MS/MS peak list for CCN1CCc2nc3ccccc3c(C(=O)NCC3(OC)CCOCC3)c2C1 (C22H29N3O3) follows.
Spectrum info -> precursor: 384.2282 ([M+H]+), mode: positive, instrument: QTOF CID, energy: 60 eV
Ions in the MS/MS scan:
97.066 17 C6H9O+
142.066 24 C10H8N+
143.074 58 C10H9N+
154.066 15 C11H8N+
156.080 38 C11H10N+
168.079 46
169.078 52 C11H9N2+
170.093 27
171.093 24 C11H11N2+
172.077 100
181.076 16 C12H9N2+
182.086 21 C12H10N2+
183.092 83 C12H11N2+
197.072 93 C12H9N2O+
198.079 73 C12H10N2O+
199.087 38 C12H11N2O+
211.087 47 C13H11N2O+
211.124 26 C14H15N2+
239.119 39 C15H15N2O+
265.134 18 C17H17N2O+
CCS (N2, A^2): 198.4
